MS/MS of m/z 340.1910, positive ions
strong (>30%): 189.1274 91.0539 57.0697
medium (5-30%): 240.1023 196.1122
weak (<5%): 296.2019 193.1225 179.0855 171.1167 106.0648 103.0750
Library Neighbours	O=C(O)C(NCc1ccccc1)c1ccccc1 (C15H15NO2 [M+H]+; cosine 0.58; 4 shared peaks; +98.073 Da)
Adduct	[M+H]+
Candidate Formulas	C12H27FN5O3P (+0.5 ppm), C21H25NO3 (+0.8 ppm), C16H28F3NOS (-1.9 ppm), C15H31Cl2N3O (-2.0 ppm); 16 CHNOPSFCl formulas within 5 ppm
Formula	C21H25NO3
Precursor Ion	C21H26NO3+
Fragments	240.1023 C15H14NO2+, 196.1122 C14H14N+, 189.1274 C13H17O+, 91.0539 C7H7+, 57.0697 C4H9+
Diagnostic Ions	91.0539 = benzyl/tropylium; 57.0697 = butyl cation
Smiles	CC(C)(C)C(=O)CC(NC(=O)OCc1ccccc1)c1ccccc1
Instrument	Orbitrap ID-X
Collision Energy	15% (normalized)
